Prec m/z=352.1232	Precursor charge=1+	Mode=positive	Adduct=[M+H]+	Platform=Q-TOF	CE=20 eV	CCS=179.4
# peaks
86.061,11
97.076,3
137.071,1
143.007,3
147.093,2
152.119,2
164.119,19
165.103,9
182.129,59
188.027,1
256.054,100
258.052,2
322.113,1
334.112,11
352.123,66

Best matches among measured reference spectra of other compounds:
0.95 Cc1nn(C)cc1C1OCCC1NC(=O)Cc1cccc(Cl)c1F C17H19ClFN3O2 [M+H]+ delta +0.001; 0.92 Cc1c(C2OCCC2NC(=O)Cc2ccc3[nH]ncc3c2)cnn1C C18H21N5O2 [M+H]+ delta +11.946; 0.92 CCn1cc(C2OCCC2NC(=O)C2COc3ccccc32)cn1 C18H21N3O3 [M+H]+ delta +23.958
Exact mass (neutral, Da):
351.1150
Neutral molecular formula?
C17H19ClFN3O2
Connectivity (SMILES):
Cc1nn(C)cc1C1OCCC1NC(=O)Cc1c(F)cccc1Cl
